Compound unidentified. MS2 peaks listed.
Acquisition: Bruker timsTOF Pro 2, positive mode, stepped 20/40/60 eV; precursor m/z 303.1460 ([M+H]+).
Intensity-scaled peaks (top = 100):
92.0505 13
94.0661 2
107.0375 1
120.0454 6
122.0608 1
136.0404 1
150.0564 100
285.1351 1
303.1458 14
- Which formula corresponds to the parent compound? C15H18N4O3
- Substructures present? amide, alcohol, methoxy, pyridine, pyrazole
- Predicted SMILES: COc1nc(C)ccc1C(=O)NC1CC(O)C1n1cccn1
